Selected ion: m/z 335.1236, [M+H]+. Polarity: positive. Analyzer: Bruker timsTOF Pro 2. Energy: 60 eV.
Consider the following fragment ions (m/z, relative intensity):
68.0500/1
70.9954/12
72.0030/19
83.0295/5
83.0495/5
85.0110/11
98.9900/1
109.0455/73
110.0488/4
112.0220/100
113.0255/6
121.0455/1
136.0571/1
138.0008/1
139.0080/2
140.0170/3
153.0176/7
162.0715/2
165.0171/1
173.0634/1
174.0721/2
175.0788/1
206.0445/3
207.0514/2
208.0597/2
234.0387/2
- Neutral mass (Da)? 334.1151
- formula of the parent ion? C17H20FN2O2S+
- Identify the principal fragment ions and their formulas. 112.0220 C5H6NS+; 109.0455 C7H6F+; 83.0495 C5H7O+
- Looking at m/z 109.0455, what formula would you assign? C7H6F+
- Loss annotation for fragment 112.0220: C12H14FNO2
- Telltale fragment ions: 109.0455 = fluorobenzyl
- What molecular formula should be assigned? C17H19FN2O2S
- Anyone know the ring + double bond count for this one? 9
- What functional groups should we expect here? amide, benzene ring, thiazole, aryl fluoride
- Resolved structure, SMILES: Cc1nc(Cc2ccc(F)cc2)sc1C(=O)NCC1CCOC1
